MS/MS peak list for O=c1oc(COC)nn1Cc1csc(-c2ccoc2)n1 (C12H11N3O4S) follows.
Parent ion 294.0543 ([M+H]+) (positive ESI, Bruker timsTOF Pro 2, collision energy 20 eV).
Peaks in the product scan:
strong (>30%): 164.017 [C8H6NOS+] 294.055 [C12H12N3O4S+]
medium (5-30%): 189.012 218.039 [C10H8N3OS+]
weak (<5%): 179.028
